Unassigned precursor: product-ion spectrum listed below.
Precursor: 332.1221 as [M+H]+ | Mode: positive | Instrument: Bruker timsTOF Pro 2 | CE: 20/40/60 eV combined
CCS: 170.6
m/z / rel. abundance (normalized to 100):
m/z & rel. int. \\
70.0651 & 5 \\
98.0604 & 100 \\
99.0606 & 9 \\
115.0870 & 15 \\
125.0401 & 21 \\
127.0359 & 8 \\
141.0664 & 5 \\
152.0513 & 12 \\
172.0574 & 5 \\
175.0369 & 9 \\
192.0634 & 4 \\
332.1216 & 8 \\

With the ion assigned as [M+H]+, the free molecule has mass 332.1221 - 1.0073 = 331.1148.
Neutral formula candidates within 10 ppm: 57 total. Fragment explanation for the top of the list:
C14H16F3N3O3 +1.4 ppm, 100%
C12H13N9O3 +2.1 ppm, 96%
C10H15F2N9S +2.7 ppm, 98%
C8H17F3N7O2P +4.5 ppm, 100%
C17H15F2N3O2 +4.8 ppm, 100%
Both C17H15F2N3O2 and C14H16F3N3O3 rationalize the MS/MS pattern to the same extent, and the correct formula is C14H16F3N3O3 (+1.4 ppm, RDBE 7).
Here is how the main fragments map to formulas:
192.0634 C8H9F3NO+, loss of C6H8N2O2
175.0369 C8H6F3O+, loss of C6H11N3O2
172.0574 C8H8F2NO+, loss of C6H9FN2O2
141.0664 C6H9N2O2+, loss of C8H8F3NO
127.0359 C7H5F2+, loss of C7H12FN3O3
125.0401 C7H6FO+, loss of C7H11F2N3O2
115.0870 C5H11N2O+, loss of C9H6F3NO2
98.0604 C5H8NO+, loss of C9H9F3N2O2
70.0651 C4H8N+, loss of C10H9F3N2O3; pyrrolinium (proline/pyrrolidine immonium)
Annotation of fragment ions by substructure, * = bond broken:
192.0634 *NCc1cc(F)ccc1OC(F)F
175.0369 *Cc1cc(F)ccc1OC(F)F
141.0664 *C(=O)NC1CC(=O)N(C)C1
125.0401 *Cc1cc(F)ccc1O*
Formula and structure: C14H16F3N3O3; N1(C)CC(NC(=O)NCc2cc(F)ccc2OC(F)F)CC1=O
